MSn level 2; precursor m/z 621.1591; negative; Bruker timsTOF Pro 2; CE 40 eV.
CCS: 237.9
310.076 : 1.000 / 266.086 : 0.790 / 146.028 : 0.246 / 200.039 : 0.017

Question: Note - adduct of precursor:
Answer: [2M-H]-
Question: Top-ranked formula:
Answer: C14H17NO5S
Question: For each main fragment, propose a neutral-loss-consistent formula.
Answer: 310.076 C14H16NO5S-; 266.086 C13H16NO3S-; 146.028 C5H8NO2S-
Question: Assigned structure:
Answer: c1c(C(=O)O)cc(COC)cc1S(=O)(=O)NC1C=CCC1
Question: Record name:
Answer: 3-[(cyclopent-2-en-1-yl)sulfamoyl]-5-(methoxymethyl)benzoic acid
